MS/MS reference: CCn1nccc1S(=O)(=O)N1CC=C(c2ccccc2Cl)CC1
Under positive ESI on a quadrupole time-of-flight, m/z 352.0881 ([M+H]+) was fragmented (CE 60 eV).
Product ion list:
m/z        rel_int
---------------------
162.023    2
160.018    2
149.002    3
142.078    7
141.071    8
130.991    100
125.016    4
115.054    3
114.997    3
83.025     6
68.037     6
Ion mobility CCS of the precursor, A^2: 178.3
